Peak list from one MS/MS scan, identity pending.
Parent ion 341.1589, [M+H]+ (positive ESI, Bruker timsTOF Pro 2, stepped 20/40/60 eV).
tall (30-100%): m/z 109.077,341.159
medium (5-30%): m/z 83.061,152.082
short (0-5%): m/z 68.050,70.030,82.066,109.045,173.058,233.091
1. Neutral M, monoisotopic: 340.1511
2. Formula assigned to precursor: C16H20F3N4O+
3. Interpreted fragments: 152.082 C7H10N3O+; 83.061 C4H7N2+
4. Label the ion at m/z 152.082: C7H10N3O+
5. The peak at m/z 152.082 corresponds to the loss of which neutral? C9H10F3N
6. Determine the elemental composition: C16H19F3N4O
7. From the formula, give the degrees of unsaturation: 8
8. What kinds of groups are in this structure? urea, benzene ring, pyrazole, trifluoromethyl
9. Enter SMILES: CC(NC(=O)NCC(c1ccccc1)C(F)(F)F)c1cnn(C)c1
